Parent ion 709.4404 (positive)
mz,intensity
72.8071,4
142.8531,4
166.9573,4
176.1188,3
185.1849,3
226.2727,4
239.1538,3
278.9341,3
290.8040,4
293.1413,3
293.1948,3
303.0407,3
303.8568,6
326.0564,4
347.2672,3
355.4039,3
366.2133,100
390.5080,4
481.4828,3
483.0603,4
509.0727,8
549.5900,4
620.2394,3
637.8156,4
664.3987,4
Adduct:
[2M+Na]+
Chemical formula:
C20H29N3O2
Deduced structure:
CC(C)(C)NC(=O)N1CCC(NC(=O)c2ccc3c(c2)CCC3)CC1
Instrument:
Bruker timsTOF Pro 2
Energy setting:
stepped 20/40/60 eV
CCS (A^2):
248.2
